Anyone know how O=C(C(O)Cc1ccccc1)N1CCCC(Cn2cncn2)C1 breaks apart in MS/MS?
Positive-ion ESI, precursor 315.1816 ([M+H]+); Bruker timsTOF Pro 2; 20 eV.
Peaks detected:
M/Z  int  label
98.097  106  C6H12N+
121.065  20  C8H9O+
131.050  160  C9H7O+
167.130  375  C8H15N4+
193.109  232  C9H13N4O+
228.138  31  C15H18NO+
246.150  258  C15H20NO2+
269.177  25  C16H21N4+
297.172  134  C17H21N4O+
315.182  1000  C17H23N4O2+
CCS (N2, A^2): 169.6
